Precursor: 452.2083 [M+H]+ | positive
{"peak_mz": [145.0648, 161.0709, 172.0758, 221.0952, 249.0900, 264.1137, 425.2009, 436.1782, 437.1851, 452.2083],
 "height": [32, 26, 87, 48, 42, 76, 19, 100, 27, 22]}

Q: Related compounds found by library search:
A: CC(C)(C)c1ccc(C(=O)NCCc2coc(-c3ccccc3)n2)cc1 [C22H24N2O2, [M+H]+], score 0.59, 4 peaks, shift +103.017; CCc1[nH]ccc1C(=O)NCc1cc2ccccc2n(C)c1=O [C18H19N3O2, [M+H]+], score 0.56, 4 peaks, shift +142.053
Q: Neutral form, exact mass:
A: 451.2008
Q: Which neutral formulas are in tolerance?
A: C27H25N5O2 (+0.4 ppm), C19H34F5NOS2 (+1.8 ppm), C17H37ClF2N3O2PS (+2.1 ppm); 79 CHNOPSFCl formulas within 5 ppm
Q: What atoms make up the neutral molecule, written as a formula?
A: C27H25N5O2
Q: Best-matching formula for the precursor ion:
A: C27H26N5O2+
Q: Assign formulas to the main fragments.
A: 437.1851 C26H23N5O2+; 436.1782 C26H22N5O2+; 264.1137 C16H14N3O+; 172.0758 C11H10NO+; 145.0648 C10H9O+
Q: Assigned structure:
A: COc1ccc2c(Nc3cc(NC(=O)c4cccc(C(C)(C)C#N)c4)ccc3C)ncnc2c1
Q: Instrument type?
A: Orbitrap ID-X
Q: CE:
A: 60% (normalized)
